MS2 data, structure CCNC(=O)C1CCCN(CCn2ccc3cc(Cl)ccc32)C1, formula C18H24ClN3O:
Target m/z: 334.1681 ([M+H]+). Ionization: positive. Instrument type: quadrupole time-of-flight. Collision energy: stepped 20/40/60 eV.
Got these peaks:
(334.169, 1.00) [C18H25ClN3O+] (178.042, 0.25) [C10H9ClN+] (143.074, 0.24) [C10H9N+] (183.150, 0.22) [C10H19N2O+] (110.097, 0.21) [C7H12N+] (261.116, 0.14) [C15H18ClN2+] (180.058, 0.12) [C10H11ClN+] (289.111, 0.09) [C16H18ClN2O+] (138.092, 0.05) [C8H12NO+] (145.089, 0.05) [C10H11N+] (126.092, 0.04) [C7H12NO+] (96.081, 0.04) [C6H10N+] (82.066, 0.03) [C5H8N+] (169.134, 0.03) [C9H17N2O+] (124.076, 0.03) [C7H10NO+] (115.055, 0.03) [C9H7+] (142.066, 0.03) [C10H8N+] (221.085, 0.02) [C12H14ClN2+]
CCS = 177.4
